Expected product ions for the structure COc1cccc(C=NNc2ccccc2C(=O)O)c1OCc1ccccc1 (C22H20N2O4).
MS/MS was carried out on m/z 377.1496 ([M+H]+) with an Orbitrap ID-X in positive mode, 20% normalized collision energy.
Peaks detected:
[91.054,1.00] [C7H7+]
[94.065,0.29] [C6H8N+]
[138.055,0.26] [C7H8NO2+]
[197.107,0.27] [C13H13N2+]
[227.094,0.37] [C14H13NO2+]
[227.106,0.47]
[286.095,0.35] [C15H14N2O4+]
[359.139,0.51] [C22H19N2O3+]
